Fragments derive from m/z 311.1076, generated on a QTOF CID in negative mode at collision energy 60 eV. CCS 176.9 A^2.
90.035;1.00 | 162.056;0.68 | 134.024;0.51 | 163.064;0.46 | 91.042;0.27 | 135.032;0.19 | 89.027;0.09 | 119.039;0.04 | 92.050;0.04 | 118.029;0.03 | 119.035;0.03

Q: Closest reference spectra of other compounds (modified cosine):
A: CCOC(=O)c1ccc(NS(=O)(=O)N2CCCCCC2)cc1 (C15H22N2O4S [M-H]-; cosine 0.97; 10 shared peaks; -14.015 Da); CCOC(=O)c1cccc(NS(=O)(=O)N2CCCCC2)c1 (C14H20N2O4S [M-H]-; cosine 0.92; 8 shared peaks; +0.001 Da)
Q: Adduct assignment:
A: [M-H]-
Q: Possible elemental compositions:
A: C14H20N2O4S (+1.6 ppm), C17H17ClN4 (+2.2 ppm), C15H21O5P (+7.1 ppm), C14H23ClF2OS (+7.2 ppm), C11H22Cl2N4O2 (+9.3 ppm); 50 CHNOPSFCl formulas within 10 ppm
Q: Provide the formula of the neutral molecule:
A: C14H20N2O4S
Q: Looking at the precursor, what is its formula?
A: C14H19N2O4S-
Q: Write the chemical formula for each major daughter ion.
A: 163.064 C9H9NO2-, 162.056 C9H8NO2-, 134.024 C7H4NO2-, 91.042 C6H5N-, 90.035 C6H4N-
Q: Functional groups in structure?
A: ester, aniline nitrogen, sulfonamide, benzene ring, piperidine
Q: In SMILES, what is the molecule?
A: CCOC(=O)c1ccc(NS(=O)(=O)N2CCCCC2)cc1
